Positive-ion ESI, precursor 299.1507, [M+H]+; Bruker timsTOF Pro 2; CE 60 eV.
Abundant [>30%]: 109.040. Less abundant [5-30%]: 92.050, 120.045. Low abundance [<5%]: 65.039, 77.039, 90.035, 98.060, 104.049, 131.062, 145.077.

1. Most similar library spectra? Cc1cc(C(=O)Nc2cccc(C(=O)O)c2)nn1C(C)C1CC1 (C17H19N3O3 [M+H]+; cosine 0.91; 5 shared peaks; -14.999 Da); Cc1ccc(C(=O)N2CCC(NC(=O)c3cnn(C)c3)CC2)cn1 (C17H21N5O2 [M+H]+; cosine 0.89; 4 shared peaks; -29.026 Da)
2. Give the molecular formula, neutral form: C16H18N4O2
3. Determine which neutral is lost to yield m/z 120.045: C9H13N3O
4. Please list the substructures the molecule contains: amide; benzene ring; pyrrolidine; pyrazole
5. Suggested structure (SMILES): Cc1cc(C(=O)Nc2cccc(C(=O)N3CCCC3)c2)[nH]n1
